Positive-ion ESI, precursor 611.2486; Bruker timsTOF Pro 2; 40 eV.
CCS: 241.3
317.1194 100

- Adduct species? [2M+Na]+
- Assigned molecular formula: C14H16F2N4O
